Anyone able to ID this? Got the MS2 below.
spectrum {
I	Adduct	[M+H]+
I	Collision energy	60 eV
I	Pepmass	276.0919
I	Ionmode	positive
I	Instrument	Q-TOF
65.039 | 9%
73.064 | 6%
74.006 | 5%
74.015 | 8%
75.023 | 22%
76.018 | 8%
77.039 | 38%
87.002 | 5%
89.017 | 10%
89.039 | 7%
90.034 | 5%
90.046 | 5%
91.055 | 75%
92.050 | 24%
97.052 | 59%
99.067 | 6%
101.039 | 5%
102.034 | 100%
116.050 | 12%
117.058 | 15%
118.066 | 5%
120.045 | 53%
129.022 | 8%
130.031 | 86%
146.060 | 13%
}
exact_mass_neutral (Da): 275.0841
Which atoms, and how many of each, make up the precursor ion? C12H14N5OS+
Can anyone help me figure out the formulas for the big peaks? 120.045 C7H6NO+, 117.058 C8H7N+, 102.034 C7H4N+, 97.052 C3H5N4+, 92.050 C6H6N+, 91.055 C7H7+, 77.039 C6H5+, 75.023 C6H3+
Annotation, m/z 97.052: C3H5N4+
For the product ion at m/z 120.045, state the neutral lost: C5H8N4S
Anything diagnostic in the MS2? 77.039 = phenyl
What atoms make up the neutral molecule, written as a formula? C12H13N5OS
Sum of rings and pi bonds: 9
Can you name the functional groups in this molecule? aniline nitrogen, nitrile, thioether, benzene ring
Molecular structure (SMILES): Cn1c(N)nnc1SCCOc1ccccc1C#N
Name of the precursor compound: 2-{2-[(5-amino-4-methyl-4H-1,2,4-triazol-3-yl)sulfanyl]ethoxy}benzonitrile
